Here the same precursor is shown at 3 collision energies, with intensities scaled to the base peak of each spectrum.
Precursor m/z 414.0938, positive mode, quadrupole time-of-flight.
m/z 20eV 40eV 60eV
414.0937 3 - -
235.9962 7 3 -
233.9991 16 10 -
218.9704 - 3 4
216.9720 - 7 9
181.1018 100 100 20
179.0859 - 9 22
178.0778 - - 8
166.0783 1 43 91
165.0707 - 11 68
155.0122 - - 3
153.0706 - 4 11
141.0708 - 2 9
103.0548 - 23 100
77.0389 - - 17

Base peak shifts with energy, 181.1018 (C14H13+) first, then 103.0548 (C8H7+) at the top of the ramp.
adduct	[M+H]+
fragments	233.9991 C8H9ClNO3S+; 181.1018 C14H13+; 179.0859 C14H11+; 103.0548 C8H7+; 77.0389 C6H5+
formula	C22H20ClNO3S
smiles	CS(=O)(=O)c1ccc(Cl)c(C(=O)NC(Cc2ccccc2)c2ccccc2)c1
